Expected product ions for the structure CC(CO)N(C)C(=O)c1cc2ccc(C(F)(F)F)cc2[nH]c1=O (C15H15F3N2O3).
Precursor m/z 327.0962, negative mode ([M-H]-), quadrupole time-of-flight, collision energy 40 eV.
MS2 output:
**major [30-100%]** 212.0327 [C10H5F3NO-]
**moderate [5-30%]** 183.0298; 211.0251 [C10H4F3NO-]; 240.0275 [C11H5F3NO2-]; 264.0514 [C13H7F3N2O-]; 269.0537; 327.0955 [C15H14F3N2O3-]
**minor [0-5%]** 210.0166; 225.0402; 241.0350 [C11H6F3NO2-]; 268.0478 [C12H7F3N2O2-]; 297.0855 [C14H12F3N2O2-]
